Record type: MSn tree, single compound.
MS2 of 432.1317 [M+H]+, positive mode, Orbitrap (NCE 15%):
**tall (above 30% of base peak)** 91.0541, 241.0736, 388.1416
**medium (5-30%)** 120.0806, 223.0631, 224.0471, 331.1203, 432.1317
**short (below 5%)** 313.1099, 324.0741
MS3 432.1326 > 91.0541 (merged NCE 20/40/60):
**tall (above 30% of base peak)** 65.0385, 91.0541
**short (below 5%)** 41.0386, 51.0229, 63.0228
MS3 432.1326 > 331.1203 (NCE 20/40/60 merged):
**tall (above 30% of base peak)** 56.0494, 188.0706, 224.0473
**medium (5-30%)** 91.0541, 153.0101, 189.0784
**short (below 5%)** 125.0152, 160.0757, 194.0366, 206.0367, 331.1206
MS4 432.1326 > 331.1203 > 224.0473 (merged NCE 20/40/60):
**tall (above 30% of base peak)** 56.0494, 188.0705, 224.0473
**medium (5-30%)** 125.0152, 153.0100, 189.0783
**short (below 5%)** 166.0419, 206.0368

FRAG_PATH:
C21H23ClN3O5+ -(C14H16ClN3O5)-> C7H7+
formula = C21H22ClN3O5
smiles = O=C(CNC(=O)OCc1ccccc1)NCCN1Cc2cc(Cl)ccc2OCC1=O
